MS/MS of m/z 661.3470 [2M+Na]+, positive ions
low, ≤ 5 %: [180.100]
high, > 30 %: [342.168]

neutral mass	319.1784
formula	C18H25NO4
rdbe	7
smiles	Cc1ccccc1C(CC(=O)O)NC(=O)CCC1CCOCC1
instrument	Bruker timsTOF Pro 2
collision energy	20/40/60 eV combined
ccs	255.8
